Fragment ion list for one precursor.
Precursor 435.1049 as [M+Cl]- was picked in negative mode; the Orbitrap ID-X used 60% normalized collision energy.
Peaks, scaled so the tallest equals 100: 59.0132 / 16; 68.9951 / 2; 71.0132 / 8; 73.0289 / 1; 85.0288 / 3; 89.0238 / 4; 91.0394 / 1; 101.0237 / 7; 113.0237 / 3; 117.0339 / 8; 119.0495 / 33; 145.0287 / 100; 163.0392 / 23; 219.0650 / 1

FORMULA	C18H24O10
GROUPS	ester; phenol; alcohol; glycoside; benzene ring
NAME	Regaloside H
SMILES	O=C(C=Cc1ccc(O)cc1)OC(CO)COC1OC(CO)C(O)C(O)C1O
